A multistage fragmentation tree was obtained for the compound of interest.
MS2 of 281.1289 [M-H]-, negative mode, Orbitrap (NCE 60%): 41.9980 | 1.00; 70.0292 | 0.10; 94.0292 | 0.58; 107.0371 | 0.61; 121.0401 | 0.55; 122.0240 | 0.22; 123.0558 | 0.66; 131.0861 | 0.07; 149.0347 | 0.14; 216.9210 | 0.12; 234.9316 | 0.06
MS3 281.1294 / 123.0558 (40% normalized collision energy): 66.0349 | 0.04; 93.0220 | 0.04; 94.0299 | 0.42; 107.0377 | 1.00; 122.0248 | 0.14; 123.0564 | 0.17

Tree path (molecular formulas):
C17H17N2O2-, minus C11H10O gives C6H7N2O-
formula: C17H18N2O2
smiles: Oc1cncc(CNC(=O)C2CC2(C)c2ccccc2)c1
